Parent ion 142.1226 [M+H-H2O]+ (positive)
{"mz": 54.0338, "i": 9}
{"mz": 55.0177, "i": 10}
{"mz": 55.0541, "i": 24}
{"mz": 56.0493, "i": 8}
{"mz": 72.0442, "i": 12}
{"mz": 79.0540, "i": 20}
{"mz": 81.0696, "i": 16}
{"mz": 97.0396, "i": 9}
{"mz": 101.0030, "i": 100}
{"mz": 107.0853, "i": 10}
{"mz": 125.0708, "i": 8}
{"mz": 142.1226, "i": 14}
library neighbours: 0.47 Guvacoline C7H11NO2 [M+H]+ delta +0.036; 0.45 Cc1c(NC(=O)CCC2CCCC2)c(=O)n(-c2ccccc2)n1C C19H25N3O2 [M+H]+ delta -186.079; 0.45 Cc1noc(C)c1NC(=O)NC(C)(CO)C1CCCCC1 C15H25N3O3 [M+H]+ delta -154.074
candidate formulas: C8H17NO2 (-0.3 ppm)
formula: C8H17NO2
precursor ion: C8H16NO+
fragments: 81.0696 C6H9+; 79.0540 C6H7+; 55.0541 C4H7+
groups: carboxylic acid; primary amine; long alkyl chain
smiles: C(CCCN)CCCC(=O)O
name: 8-Aminooctanoic acid
instrument: Orbitrap ID-X, MSn scans merged into one pseudo-MS2
collision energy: stepped or merged NCE 20/30/40/60
